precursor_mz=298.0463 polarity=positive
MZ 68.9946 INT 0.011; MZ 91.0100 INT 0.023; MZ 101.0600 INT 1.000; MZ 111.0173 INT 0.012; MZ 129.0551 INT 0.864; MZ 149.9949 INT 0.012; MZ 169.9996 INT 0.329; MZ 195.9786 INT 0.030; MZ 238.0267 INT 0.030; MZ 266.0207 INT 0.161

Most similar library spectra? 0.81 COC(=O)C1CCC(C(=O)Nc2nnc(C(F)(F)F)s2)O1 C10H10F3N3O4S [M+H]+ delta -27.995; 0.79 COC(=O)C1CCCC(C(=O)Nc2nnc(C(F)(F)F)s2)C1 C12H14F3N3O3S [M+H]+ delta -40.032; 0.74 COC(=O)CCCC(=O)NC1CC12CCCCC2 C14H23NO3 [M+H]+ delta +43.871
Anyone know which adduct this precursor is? [M+H]+
Neutral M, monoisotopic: 297.0395
Which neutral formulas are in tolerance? C7H13ClN5O4P (-1.2 ppm), C14H7N3O5 (+1.5 ppm), C9H10F3N3O3S (-1.6 ppm), C9H13FNO7P (-7.9 ppm), C6H14ClF2N3O4S (+9.6 ppm); 55 CHNOPSFCl formulas within 10 ppm
Write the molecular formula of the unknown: C9H10F3N3O3S
Give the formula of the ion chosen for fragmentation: C9H11F3N3O3S+
Note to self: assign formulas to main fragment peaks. 266.0207 C8H7F3N3O2S+; 129.0551 C6H9O3+; 101.0600 C5H9O2+
SMILES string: COC(=O)CCCC(=O)Nc1nnc(C(F)(F)F)s1
So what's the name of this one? methyl 4-{[5-(trifluoromethyl)-1,3,4-thiadiazol-2-yl]carbamoyl}butanoate
Which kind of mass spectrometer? Bruker timsTOF Pro 2
Which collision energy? 20/40/60 eV combined
Collision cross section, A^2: 156.1
